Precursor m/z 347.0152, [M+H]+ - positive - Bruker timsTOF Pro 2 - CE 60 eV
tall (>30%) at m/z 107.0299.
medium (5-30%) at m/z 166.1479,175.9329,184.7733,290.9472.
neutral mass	346.0093
candidate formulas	C20H4F2O4 (+0.5 ppm), C8H5ClF2N10S (+0.9 ppm), C11H7FN2O10 (-1.6 ppm), C12H11FN2O5S2 (-4.1 ppm), C13H4ClF5N4 (+10.0 ppm); 140 CHNOPSFCl formulas within 10 ppm
formula	C12H11FN2O5S2
rdbe	8
groups	carboxylic acid; amide; sulfonamide; benzene ring; thiophene; aryl fluoride
name	(2S)-3-carbamoyl-2-(5-fluoro-1-benzothiophene-2-sulfonamido)propanoic acid
smiles	NC(=O)CC(NS(=O)(=O)c1cc2cc(F)ccc2s1)C(=O)O
